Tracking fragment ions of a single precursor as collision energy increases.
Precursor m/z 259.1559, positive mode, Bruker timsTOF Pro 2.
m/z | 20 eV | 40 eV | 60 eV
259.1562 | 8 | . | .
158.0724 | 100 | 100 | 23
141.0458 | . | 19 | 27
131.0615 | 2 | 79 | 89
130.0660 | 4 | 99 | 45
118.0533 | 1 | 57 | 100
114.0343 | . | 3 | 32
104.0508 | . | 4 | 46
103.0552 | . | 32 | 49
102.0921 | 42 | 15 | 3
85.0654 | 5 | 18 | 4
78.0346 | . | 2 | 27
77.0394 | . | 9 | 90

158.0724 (C9H8N3+) is most intense at low collision energy but is overtaken by 118.0533 (C7H6N2+) at high collision energy.
{"adduct": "[M+H]+", "formula": "C14H18N4O", "smiles": "c1cncc(-c2n[nH]cc2CNCC2CCCO2)c1", "name": "[(oxolan-2-yl)methyl]({[3-(pyridin-3-yl)-1H-pyrazol-4-yl]methyl})amine"}
